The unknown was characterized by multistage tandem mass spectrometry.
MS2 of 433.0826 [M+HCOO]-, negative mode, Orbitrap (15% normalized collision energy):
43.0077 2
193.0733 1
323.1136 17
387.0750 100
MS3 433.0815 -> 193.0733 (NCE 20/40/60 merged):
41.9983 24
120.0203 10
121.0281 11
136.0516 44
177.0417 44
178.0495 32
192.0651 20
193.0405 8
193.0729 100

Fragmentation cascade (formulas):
C18H17N4O7S- -(C10H8O5S)-> C8H9N4O2-
Q: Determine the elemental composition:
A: C17H16N4O5S
Q: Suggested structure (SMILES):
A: Cn1c(=O)c2c(nc(S(C)(=O)=O)n2C)n(CC#Cc2cccc(O)c2)c1=O
